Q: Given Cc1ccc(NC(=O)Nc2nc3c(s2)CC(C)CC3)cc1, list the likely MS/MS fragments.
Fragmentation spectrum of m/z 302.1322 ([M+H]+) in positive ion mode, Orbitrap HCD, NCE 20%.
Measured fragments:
strong (>30%): 169.080 [C8H13N2S+] 302.132 [C16H20N3OS+]
medium (5-30%): 62.018 195.059 [C9H11N2OS+]
